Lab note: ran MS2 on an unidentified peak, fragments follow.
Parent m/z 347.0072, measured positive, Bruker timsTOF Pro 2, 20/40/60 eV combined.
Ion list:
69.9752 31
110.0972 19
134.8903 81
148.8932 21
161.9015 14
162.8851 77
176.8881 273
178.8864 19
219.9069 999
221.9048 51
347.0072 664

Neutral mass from [M+H]+: 347.0072 - 1.0073 = 345.9999 Da.
Allowing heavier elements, C12H15BrN2O3S fits at +3.6 ppm (RDBE 6).
Interpretation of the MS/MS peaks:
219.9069 C5H3BrNO2S+, loss of C7H13NO
176.8881 C3BrNOS+, loss of C9H16NO2
162.8851 C3BrOS+, loss of C9H16N2O2
Suggested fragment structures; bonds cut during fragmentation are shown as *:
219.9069 *C(=O)c1snc(OC)c1Br
176.8881 *Oc1nsc(*)c1Br
The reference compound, COc1nsc(C(=O)N2CCCC3COCC32)c1Br, has the formula C12H15BrN2O3S.
